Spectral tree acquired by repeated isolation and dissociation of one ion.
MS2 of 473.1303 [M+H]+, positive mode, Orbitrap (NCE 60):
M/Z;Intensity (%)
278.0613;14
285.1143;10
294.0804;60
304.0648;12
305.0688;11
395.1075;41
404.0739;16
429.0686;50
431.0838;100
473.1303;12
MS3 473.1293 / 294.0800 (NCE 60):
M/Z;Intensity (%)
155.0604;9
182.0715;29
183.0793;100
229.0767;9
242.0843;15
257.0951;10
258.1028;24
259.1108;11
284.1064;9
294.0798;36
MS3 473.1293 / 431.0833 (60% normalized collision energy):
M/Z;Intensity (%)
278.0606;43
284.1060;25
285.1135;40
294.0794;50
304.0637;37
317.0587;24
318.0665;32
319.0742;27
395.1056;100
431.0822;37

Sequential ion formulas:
C27H23Cl2N4+, minus C3H6 gives C24H17Cl2N4+
Which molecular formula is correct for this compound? C27H22Cl2N4. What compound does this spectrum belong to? clofazimine. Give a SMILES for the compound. CC(C)N=c1cc2n(-c3ccc(Cl)cc3)c3ccccc3nc-2cc1Nc1ccc(Cl)cc1.
